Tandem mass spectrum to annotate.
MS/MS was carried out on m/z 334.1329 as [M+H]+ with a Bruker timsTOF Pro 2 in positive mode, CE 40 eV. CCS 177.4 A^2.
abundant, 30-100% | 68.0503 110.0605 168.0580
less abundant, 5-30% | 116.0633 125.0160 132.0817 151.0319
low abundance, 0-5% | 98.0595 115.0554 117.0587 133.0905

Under [M+H]+, neutral M equals 334.1329 - 1.0073 = 333.1256 Da.
56 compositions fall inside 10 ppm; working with C17H20ClN3O2 (+3.7 ppm; RDBE 9).
Interpreting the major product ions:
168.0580 C9H11ClN+, loss of C8H10N2O2
151.0319 C9H8Cl+, loss of C8H13N3O2
125.0160 C7H6Cl+, loss of C10H15N3O2; chlorobenzyl
110.0605 C6H8NO+, loss of C11H13ClN2O
68.0503 C4H6N+, loss of C13H15ClN2O2
All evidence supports C17H20ClN3O2 with the connectivity Cc1noc(C)c1CN(C)C(=O)NC1CC1c1ccccc1Cl.
